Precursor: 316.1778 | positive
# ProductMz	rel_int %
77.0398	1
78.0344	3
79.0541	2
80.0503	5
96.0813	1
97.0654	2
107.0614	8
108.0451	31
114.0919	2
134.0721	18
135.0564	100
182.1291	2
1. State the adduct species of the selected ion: [M+H]+
2. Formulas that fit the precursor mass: C11H24F3N5S (+0.2 ppm), C16H21N5O2 (+3.2 ppm), C13H27F2NO3S (+8.1 ppm); 23 CHNOPSFCl formulas within 10 ppm
3. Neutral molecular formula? C16H21N5O2
4. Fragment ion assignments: 135.0564 C7H7N2O+; 134.0721 C7H8N3+; 108.0451 C6H6NO+; 107.0614 C6H7N2+; 80.0503 C5H6N+
5. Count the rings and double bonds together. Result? 9
6. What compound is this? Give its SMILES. CNc1ncccc1C(=O)NC1CC(Cn2ccnc2)CC1O
7. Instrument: Bruker timsTOF Pro 2
8. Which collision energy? 40 eV
9. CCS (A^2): 173.1
